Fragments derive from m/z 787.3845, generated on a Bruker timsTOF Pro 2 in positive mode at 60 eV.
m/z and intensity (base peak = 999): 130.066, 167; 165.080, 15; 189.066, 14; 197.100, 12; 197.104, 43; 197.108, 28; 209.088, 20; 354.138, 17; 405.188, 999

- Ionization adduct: [2M+Na]+
- Top-ranked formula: C19H25F3N4O
- Structure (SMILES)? CCN(Cc1ccc2[nH]ccc2c1)C(=O)NC1CCN(CC(F)(F)F)CC1
